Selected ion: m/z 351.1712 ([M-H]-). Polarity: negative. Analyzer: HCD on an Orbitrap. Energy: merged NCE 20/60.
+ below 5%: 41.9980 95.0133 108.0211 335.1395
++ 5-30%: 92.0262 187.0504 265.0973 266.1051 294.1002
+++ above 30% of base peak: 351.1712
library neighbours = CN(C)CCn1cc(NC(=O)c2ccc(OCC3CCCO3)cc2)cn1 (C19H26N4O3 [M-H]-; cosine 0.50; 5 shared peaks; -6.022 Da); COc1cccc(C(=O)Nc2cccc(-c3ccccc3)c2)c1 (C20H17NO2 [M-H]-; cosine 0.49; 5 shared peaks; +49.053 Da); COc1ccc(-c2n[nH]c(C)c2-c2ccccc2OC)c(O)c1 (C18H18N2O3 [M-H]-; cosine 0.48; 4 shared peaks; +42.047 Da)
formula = C21H24N2O3
fragments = 335.1395 C20H19N2O3-, 294.1002 C17H14N2O3-, 266.1051 C16H14N2O2-, 265.0973 C16H13N2O2-, 187.0504 C10H7N2O2-, 92.0262 C6H4O-
diagnostic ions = 41.9980 = cyanate
smiles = COc1cccc(C(=O)Nc2ccc3c(c2)CCC(=O)N3CC(C)C)c1
